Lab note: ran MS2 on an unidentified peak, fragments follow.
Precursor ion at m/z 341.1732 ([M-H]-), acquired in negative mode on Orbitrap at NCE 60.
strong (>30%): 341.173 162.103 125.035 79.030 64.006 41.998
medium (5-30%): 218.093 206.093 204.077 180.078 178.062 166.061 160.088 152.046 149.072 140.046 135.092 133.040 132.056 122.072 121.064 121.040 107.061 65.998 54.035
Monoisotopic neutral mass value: 342.1804
Parent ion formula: C17H21N6O2-
Can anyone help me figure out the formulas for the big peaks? 206.093 C10H12N3O2-; 178.062 C8H8N3O2-; 162.103 C9H12N3-; 125.035 C5H5N2O2-; 122.072 C6H8N3-; 79.030 C4H3N2-; 64.006 C3N2-; 41.998 CNO-
Which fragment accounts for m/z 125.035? C5H5N2O2-
The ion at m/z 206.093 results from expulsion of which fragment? C7H9N3
What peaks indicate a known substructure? 41.998 = cyanate
What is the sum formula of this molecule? C17H22N6O2
Count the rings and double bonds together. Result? 10
What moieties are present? pyrrolidine, pyrimidine
Structure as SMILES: [nH]1c(N2CC3CN(c4ncnc(C)c4C)CC3C2)cc(=O)n(C)c1=O
